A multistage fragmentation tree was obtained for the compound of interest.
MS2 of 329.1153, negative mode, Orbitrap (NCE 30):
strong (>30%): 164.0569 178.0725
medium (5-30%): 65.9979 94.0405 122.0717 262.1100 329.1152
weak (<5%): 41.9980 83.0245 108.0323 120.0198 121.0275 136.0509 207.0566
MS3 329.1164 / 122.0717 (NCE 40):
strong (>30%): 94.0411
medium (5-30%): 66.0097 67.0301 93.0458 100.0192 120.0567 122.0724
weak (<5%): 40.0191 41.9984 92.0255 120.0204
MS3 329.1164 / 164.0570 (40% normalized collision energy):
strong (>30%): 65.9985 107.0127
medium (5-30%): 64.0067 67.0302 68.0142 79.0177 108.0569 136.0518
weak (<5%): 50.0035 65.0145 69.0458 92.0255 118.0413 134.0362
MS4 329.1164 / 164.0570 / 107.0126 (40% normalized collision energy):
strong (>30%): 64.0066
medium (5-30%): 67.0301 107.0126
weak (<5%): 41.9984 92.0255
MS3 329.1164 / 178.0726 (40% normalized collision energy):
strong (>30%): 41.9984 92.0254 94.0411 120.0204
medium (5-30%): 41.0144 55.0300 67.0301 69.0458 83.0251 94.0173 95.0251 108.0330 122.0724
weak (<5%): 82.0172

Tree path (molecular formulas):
C15H14FN6O2-, minus C9H8FNO gives C6H6N5O-
C15H14FN6O2-, minus C8H6FNO gives C7H8N5O-
- Which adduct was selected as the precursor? [M-H]-
- Based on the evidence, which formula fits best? C15H15FN6O2
- Report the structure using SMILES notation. CCn1nnc2c(=O)n(CC(=O)NCc3ccc(F)cc3)cnc21
